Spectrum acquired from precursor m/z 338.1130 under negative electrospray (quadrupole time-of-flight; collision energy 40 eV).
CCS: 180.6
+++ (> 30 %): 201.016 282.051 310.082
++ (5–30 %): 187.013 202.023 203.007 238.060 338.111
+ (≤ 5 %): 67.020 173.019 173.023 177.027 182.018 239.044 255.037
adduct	[M-H]-
neutral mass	339.1195
precursor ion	C16H15F3N3O2-
fragments	310.082 C14H11F3N3O2-; 282.051 C12H7F3N3O2-; 238.060 C11H7F3N3-; 202.023 C7H3F3N3O-
neutral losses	C2H4 (ethylene) to 310.082
formula	C16H16F3N3O2
rdbe	9
groups	pyridine, trifluoromethyl
smiles	O=c1[nH]c(C(F)(F)F)ccc1-c1noc(C2(C3CCC3)CCC2)n1
